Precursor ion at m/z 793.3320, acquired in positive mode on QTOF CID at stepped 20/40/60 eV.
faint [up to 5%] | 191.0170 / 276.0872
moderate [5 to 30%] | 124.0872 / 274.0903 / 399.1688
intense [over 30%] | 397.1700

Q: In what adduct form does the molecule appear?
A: [2M+H]+
Q: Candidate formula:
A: C21H24N4O2S
Q: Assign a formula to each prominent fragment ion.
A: 124.0872 C6H10N3+
Q: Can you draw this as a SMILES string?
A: C1CCCn2c1nnc2C1CCCCN1S(=O)(=O)c1cccc2ccccc12
Q: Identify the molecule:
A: 1-(naphthalene-1-sulfonyl)-2-{5H,6H,7H,8H-[1,2,4]triazolo[4,3-a]pyridin-3-yl}piperidine
